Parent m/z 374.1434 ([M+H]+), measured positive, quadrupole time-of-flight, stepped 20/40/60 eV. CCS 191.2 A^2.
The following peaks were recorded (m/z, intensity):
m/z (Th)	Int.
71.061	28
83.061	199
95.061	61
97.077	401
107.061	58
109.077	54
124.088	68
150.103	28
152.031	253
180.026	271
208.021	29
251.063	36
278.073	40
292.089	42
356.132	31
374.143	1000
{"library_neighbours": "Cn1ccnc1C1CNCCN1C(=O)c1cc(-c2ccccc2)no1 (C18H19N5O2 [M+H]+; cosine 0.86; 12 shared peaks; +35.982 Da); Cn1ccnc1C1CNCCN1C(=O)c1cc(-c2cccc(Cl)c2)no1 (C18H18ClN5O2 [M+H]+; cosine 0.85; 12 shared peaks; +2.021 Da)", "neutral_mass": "373.1350", "candidate_formulas": "C18H17F2N5O2 (+2.9 ppm), C18H20FN5OS (-3.0 ppm), C10H22ClF2N9S (-3.8 ppm), C13H18ClF2N9 (+5.2 ppm), C17H19N5O5 (-6.7 ppm); 88 CHNOPSFCl formulas within 10 ppm", "formula": "C18H17F2N5O2", "fragments": "180.026 C9H4F2NO+; 152.031 C8H4F2N+; 97.077 C5H9N2+", "smiles": "Cn1ccnc1C1CNCCN1C(=O)c1cc(-c2cc(F)ccc2F)no1"}
